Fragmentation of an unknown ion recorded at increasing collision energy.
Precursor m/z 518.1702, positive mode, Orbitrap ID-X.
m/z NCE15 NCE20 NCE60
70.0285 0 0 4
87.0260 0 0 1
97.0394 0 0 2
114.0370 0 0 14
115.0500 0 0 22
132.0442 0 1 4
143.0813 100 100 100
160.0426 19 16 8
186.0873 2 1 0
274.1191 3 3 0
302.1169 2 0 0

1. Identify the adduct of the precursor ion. [M+H]+
2. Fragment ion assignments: 160.0426 C6H10NO2S+; 143.0813 C6H11N2O2+; 115.0500 C4H7N2O2+; 114.0370 C5H8NS+
3. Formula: C23H27N5O7S
4. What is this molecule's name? piperacillin
5. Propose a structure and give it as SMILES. c1ccccc1C(NC(=O)N1CCN(CC)C(=O)C1=O)C(=O)NC1C(=O)N2C1SC(C)(C)C2C(=O)O
